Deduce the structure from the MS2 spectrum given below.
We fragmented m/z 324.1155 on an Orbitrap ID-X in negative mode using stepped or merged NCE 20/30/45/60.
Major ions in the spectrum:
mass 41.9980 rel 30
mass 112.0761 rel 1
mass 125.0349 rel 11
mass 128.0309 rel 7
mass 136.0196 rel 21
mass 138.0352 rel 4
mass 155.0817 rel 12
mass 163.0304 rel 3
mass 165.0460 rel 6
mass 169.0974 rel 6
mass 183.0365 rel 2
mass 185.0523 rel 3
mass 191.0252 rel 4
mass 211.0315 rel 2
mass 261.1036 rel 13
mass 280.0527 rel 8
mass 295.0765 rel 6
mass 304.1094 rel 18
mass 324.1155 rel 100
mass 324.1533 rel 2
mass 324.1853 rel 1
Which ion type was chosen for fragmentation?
[M-H]-
Elemental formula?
C15H17F2N3O3
Write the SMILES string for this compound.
CCC1(CC)NC(=O)N(CC(=O)Nc2ccc(F)cc2F)C1=O
